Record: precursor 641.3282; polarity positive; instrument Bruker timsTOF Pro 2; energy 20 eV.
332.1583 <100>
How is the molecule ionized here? [2M+Na]+
Neutral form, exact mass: 309.1689
Formula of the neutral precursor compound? C15H23N3O4
Which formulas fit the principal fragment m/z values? 332.1583 C15H23N3NaO4+
